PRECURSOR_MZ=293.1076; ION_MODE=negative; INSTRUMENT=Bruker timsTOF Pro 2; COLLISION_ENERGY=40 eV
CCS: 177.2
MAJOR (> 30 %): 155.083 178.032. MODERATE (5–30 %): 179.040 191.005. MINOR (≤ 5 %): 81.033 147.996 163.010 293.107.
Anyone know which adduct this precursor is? [M-H]-. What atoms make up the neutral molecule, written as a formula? C13H18N4O2S. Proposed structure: CCCC(OC)C(=O)Nc1nc(-c2cnn(C)c2)cs1.
